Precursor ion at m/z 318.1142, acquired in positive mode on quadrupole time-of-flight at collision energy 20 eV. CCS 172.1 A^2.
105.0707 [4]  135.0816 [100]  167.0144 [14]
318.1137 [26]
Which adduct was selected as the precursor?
[M+H]+
What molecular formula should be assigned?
C17H16FNO4
What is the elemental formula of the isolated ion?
C17H17FNO4+
Give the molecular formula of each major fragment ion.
167.0144 C8H4FO3+
Can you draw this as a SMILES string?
COc1ccccc1CCNC(=O)c1ccc(C(=O)O)cc1F
